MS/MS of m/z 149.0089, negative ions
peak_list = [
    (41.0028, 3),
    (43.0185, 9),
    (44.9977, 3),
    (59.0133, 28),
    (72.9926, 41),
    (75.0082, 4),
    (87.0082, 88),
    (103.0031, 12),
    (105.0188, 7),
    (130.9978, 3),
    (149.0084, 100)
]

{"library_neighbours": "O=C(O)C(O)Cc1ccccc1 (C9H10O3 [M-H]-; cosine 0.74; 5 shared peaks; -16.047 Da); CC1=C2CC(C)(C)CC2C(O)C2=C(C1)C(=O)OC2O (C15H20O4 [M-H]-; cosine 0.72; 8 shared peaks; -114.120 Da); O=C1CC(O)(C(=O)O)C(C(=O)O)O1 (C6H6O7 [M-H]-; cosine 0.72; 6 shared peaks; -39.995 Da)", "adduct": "[M-H]-", "candidate_formulas": "C4H6O6 (-1.7 ppm)", "formula": "C4H6O6", "precursor_ion": "C4H5O6-", "np_class": "Fatty acids > Fatty Acids and Conjugates > Hydroxy fatty acids", "smiles": "O=C(O)C(O)C(O)C(=O)O", "name": "Tartaric acid", "instrument": "Orbitrap ID-X", "collision_energy": "NCE 20%"}
